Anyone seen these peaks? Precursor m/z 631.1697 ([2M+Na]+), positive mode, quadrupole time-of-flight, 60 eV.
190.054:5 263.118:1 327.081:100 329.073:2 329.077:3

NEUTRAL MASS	304.0915
FORMULA	C12H20N2O3S2
FRAGMENTS	327.081 C12H20N2NaO3S2+, 190.054 C7H12NO3S+
GROUPS	methoxy, sulfonamide, piperidine, thiazole
SMILES	COC(C)CS(=O)(=O)N1CCCCC1c1nccs1
